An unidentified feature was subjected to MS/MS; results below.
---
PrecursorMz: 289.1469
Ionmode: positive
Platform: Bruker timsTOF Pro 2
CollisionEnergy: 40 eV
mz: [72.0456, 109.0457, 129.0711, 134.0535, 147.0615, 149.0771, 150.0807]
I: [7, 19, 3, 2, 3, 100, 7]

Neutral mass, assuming [M+H]+: 289.1469 - 1.0073 = 288.1396 Da.
22 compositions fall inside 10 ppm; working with C15H17FN4O (+3.4 ppm; RDBE 9).
Formulas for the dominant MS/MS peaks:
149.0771 C10H10F+, loss of C5H8N4O
147.0615 C10H8F+, loss of C5H10N4O
109.0457 C7H6F+, loss of C8H12N4O; fluorobenzyl
72.0456 C3H6NO+, loss of C12H12FN3
Suggested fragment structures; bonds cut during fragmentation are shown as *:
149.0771 *C1CCCc2c(F)cccc21
147.0615 *C1CCCc2c(F)cccc21
109.0457 *Cc1c(*)cccc1F
72.0456 *CCC(=O)N*
Formula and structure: C15H17FN4O; O=C(CCn1cncn1)NC1CCCc2c(F)cccc21
